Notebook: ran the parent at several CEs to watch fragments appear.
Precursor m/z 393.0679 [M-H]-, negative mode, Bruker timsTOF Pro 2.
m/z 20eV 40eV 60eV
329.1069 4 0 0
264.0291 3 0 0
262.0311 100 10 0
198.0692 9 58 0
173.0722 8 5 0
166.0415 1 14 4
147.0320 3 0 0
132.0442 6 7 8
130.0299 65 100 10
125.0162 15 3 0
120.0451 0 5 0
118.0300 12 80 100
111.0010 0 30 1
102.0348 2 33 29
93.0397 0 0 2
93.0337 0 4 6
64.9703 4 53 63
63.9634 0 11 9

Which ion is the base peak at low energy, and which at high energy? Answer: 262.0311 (C10H13ClNO3S-) and 118.0300 (C7H4NO-), respectively.
Main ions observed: 262.0311 C10H13ClNO3S-, 198.0692 C10H13ClNO-, 166.0415 C9H9ClN-, 130.0299 C8H4NO-, 125.0162 C7H6Cl-, 118.0300 C7H4NO-, 111.0010 C6H4Cl-, 102.0348 C7H4N-
Formula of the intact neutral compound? C18H19ClN2O4S
Annotated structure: O=S(=O)(Cc1noc2ccccc12)N(CCCO)Cc1cccc(Cl)c1
